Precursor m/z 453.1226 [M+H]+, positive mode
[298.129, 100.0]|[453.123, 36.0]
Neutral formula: C22H18ClFN6O2. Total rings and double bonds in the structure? 16. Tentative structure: Cn1c(=O)c2c(n(C)c1=O)n1c(-c3c(F)cccc3Cl)nnc1n2CCc1ccccc1. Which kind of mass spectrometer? Orbitrap ID-X. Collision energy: NCE 20%.
